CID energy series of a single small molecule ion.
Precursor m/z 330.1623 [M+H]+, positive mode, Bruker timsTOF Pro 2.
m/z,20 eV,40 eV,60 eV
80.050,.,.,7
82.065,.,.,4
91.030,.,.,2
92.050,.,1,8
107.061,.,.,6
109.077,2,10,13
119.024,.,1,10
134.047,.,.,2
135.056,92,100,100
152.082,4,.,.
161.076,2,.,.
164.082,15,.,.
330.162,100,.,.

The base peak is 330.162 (C18H21FN3O2+) when the collision energy is low and 135.056 (C7H7N2O+) when it is high.
1. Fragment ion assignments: 164.082 C8H10N3O+, 135.056 C7H7N2O+, 109.077 C6H9N2+
2. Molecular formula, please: C18H20FN3O2
3. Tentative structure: Cc1ccc(NC(=O)NCC2CCOC2c2ccc(F)cc2)cn1
